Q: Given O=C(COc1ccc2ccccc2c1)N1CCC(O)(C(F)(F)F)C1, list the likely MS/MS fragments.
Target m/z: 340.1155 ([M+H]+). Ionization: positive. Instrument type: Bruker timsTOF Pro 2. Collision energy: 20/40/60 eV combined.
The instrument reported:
85.052 (5, C4H7NO+), 86.060 (11, C4H8NO+), 115.054 (16, C9H7+), 116.061 (8, C9H8+), 127.055 (34, C10H7+), 128.066 (36), 129.070 (45, C10H9+), 138.053 (8, C5H7F3N+), 144.057 (71, C10H8O+), 150.053 (11, C6H7F3N+), 154.048 (6, C5H7F3NO+), 156.063 (30, C5H9F3NO+), 157.065 (55, C11H9O+), 168.063 (67, C6H9F3NO+), 180.063 (13, C7H9F3NO+), 185.060 (44), 196.058 (15, C7H9F3NO2+), 197.066 (17, C7H10F3NO2+), 234.031 (5), 340.116 (100, C17H17F3NO3+)
Collision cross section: 179.1
